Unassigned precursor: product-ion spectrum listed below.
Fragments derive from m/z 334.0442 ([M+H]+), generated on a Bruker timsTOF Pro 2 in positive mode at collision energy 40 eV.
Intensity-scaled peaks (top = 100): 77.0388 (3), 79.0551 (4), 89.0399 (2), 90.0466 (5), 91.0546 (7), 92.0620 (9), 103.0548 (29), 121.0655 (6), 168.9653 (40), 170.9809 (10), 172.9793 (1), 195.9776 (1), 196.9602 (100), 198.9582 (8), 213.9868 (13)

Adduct [M+H]+ -> M = 334.0442 - 1.0073 = 333.0369 Da
Allowing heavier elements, C16H16BrNO2 fits at +1.4 ppm (RDBE 9).
Reading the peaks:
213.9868 C8H9BrNO+, loss of C8H8O
196.9602 C8H6BrO+, loss of C8H11NO
170.9809 C7H8Br+, loss of C9H9NO2
168.9653 C7H6Br+, loss of C9H11NO2
121.0655 C8H9O+, loss of C8H8BrNO
103.0548 C8H7+, loss of C8H10BrNO2
92.0620 C7H8+, loss of C9H9BrNO2
91.0546 C7H7+, loss of C9H10BrNO2; benzyl/tropylium
90.0466 C7H6+, loss of C9H11BrNO2
Best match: 2-bromo-N-(2-hydroxy-1-phenylethyl)-3-methylbenzamide (C16H16BrNO2), SMILES Cc1cccc(C(=O)NC(CO)c2ccccc2)c1Br
Remember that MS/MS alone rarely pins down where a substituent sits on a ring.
